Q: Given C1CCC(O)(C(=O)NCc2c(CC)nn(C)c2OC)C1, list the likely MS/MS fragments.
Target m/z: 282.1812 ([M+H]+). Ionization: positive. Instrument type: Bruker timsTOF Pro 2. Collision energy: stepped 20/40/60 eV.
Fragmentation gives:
major (> 30 %): 153.1026 [C8H13N2O+],282.1814 [C14H24N3O3+]. moderate (5–30 %): 123.0556 [C6H7N2O+],137.0715 [C7H9N2O+],138.0790 [C7H10N2O+],141.1025 [C7H13N2O+]. minor (≤ 5 %): 125.0714 [C6H9N2O+],196.1082 [C9H14N3O2+].
